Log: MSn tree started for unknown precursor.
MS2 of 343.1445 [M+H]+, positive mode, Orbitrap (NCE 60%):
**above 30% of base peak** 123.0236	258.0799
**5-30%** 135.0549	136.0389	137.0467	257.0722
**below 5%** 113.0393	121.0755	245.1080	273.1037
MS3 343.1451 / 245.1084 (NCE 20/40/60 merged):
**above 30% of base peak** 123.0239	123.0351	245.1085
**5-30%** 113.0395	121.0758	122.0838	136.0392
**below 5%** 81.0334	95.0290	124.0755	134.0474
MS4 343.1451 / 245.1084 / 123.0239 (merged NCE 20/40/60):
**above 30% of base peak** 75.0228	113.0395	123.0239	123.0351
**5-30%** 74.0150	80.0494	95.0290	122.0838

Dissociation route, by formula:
C19H20FN2O3+, minus C5H6O2 gives C14H14FN2O+, minus C7H10N2 gives C7H4FO+
What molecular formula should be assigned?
C19H19FN2O3
Molecular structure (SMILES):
CN1C(=O)C(C)(C)COc2cc(NC(=O)c3cccc(F)c3)ccc21
